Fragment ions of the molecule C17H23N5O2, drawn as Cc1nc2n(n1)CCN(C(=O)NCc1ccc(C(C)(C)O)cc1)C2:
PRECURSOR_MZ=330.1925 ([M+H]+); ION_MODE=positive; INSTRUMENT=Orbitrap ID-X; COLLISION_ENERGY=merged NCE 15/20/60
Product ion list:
312.1820,100.0 [C17H22N5O+];
149.0957,3.3 [C10H13O+];
139.0975,2.8 [C6H11N4+];
137.0818,2.6 [C6H9N4+];
131.0851,71.5 [C10H11+];
129.0695,4.9 [C10H9+];
116.0617,10.4 [C9H8+];
115.0539,2.9 [C9H7+];
107.0851,3.4 [C8H11+];
91.0538,25.8 [C7H7+];
57.0332,2.6 [C3H5O+];
43.0177,9.4 [C2H3O+]
